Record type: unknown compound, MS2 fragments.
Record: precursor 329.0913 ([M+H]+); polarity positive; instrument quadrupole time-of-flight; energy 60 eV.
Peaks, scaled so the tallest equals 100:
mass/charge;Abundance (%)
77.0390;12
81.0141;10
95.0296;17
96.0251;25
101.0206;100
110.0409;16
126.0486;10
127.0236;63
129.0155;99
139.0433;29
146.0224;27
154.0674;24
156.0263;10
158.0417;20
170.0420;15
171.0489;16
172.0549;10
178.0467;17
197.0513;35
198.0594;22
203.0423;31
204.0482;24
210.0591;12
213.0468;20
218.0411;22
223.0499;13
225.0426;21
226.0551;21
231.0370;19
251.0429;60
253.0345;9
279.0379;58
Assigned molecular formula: C15H12F4N2O2. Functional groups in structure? amide; methoxy; benzene ring; pyridine; trifluoromethyl; aryl fluoride. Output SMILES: COc1ccc(N(C)C(=O)c2cccnc2C(F)(F)F)cc1F.
